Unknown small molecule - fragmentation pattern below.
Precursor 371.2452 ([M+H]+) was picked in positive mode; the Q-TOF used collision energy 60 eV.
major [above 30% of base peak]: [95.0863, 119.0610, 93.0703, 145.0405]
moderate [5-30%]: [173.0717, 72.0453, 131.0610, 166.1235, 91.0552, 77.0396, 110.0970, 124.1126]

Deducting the [M+H]+ adduct from the precursor gives 371.2452 - 1.0073 = 370.2379 Da.
Q: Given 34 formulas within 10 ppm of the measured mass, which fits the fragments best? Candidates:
C19H35N2O3P -1.6 ppm, 78%
C21H30N4O2 +2.8 ppm, 87%
C16H31ClN8 +5.1 ppm, 78%
C14H27FN10O +7.0 ppm, 75%
Unlike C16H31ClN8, C21H30N4O2 can explain m/z 166.1235, namely as C10H16NO+.
Formula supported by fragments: C21H30N4O2, +2.8 ppm, RDBE 9.
Identify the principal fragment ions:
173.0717 C10H9N2O+, loss of C11H22N2O
166.1235 C10H16NO+, loss of C11H15N3O
131.0610 C8H7N2+, loss of C13H24N2O2
119.0610 C7H7N2+, loss of C14H24N2O2
95.0863 C7H11+, loss of C14H20N4O2
93.0703 C7H9+, loss of C14H22N4O2
91.0552 C7H7+, loss of C14H24N4O2
77.0396 C6H5+, loss of C15H26N4O2; phenyl
72.0453 C3H6NO+, loss of C18H25N3O
Annotation: O=C(CCn1cnc2ccccc21)NCC1(N2CCOCC2)CCCCC1, C21H30N4O2
